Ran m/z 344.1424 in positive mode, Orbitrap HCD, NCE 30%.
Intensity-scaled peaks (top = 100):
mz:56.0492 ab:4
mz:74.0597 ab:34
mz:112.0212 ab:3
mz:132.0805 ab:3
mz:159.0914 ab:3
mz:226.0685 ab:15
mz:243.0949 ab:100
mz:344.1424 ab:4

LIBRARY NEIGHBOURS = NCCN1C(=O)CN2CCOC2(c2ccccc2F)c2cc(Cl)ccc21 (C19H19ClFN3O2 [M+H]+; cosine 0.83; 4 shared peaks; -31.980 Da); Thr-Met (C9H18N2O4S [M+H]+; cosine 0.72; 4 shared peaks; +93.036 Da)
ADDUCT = [M+H]+
FORMULA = C18H21N3O2S
FRAGMENTS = 243.0949 C14H15N2S+, 226.0685 C14H12NS+, 74.0597 C3H8NO+
RDBE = 10
SMILES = Cc1ccc(C2=NN(C(=O)CNCCO)C(c3cccs3)C2)cc1
